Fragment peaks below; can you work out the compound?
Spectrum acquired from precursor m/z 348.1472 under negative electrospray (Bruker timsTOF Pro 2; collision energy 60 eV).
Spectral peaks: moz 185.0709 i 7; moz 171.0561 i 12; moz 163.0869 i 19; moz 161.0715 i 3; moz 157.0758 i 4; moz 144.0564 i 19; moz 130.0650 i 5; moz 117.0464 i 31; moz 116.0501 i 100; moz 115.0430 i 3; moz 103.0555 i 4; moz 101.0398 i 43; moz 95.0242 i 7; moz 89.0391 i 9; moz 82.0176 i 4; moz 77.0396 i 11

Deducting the [M-H]- adduct from the precursor gives 348.1472 + 1.0073 = 349.1545 Da.
Formula: C19H19N5O2, +1.7 ppm, RDBE 13 (one of 55 candidates at 10 ppm).
What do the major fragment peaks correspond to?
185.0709 C11H9N2O-, loss of C8H9N3O
171.0561 C10H7N2O-, loss of C9H11N3O
163.0869 C9H11N2O-, loss of C10H7N3O
144.0564 C8H6N3-, loss of C11H12N2O2
130.0650 C9H8N-, loss of C10H10N4O2
116.0501 C8H6N-, loss of C11H12N4O2
95.0242 C4H3N2O-, loss of C15H15N3O
89.0391 C7H5-, loss of C12H13N5O2
77.0396 C6H5-, loss of C13H13N5O2
Which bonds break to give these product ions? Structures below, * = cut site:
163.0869 *NCC(=O)NCc1ccccc1
144.0564 *n1cc(-c2ccccc2)nn1
89.0391 *Cc1ccccc1
The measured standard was N-benzyl-2-[2-(4-phenyl-1H-1,2,3-triazol-1-yl)acetamido]acetamide (C19H19N5O2), SMILES O=C(CNC(=O)Cn1cc(-c2ccccc2)nn1)NCc1ccccc1.
